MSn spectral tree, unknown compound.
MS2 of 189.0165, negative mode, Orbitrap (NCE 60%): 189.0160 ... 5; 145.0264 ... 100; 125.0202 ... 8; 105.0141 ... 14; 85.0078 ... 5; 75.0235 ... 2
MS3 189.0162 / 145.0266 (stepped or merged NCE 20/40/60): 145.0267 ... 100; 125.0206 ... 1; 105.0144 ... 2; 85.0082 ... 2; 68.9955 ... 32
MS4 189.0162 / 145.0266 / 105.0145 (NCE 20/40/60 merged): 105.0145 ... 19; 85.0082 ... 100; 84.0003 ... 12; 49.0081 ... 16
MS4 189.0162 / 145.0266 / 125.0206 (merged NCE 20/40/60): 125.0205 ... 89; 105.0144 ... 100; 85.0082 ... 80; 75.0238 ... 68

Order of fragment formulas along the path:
C8H4F3O2-, minus CO2 gives C7H4F3-, minus F2H2 gives C7H2F-
C8H4F3O2-, minus CO2 gives C7H4F3-, minus FH gives C7H3F2-
ADDUCT	[M-H]-
FORMULA	C8H5F3O2
SMILES	O=C(O)c1ccc(C(F)(F)F)cc1
NAME	4-(Trifluoromethyl)benzoic acid
